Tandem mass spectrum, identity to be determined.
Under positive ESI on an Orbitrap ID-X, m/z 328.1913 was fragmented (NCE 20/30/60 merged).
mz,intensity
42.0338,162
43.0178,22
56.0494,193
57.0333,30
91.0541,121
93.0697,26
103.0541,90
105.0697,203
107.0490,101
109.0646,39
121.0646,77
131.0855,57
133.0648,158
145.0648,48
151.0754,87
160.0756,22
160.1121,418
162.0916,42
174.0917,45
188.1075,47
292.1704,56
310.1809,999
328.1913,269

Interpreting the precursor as [M+H]+ gives M = 328.1913 - 1.0073, i.e. 327.1840 Da.
With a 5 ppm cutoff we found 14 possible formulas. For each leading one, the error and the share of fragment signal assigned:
C13H25N7OS -0.3 ppm, 98%
C17H26FNO4 -1.7 ppm, 93%
C20H25NO3 +1.8 ppm, 98%
C14H26N5O2P +4.9 ppm, 65%
Equal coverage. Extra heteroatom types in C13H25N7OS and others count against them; C20H25NO3 stands (+1.8 ppm, RDBE 9).
Explaining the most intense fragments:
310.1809 C20H24NO2+, loss of water (H2O)
160.1121 C11H14N+, loss of C9H12O3
133.0648 C9H9O+, loss of C11H17NO2
105.0697 C8H9+, loss of C12H17NO3
91.0541 C7H7+, loss of C13H19NO3; benzyl/tropylium
56.0494 C3H6N+, loss of C17H20O3
42.0338 C2H4N+, loss of C18H22O3
Matched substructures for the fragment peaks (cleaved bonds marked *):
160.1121 *N1CCC(*)(c2ccccc2)CC1
Compound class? Organoheterocyclic compounds > Piperidines > Phenylpiperidines
Result: Traxoprodil | C20H25NO3 | CC(C(O)c1ccc(O)cc1)N1CCC(O)(c2ccccc2)CC1
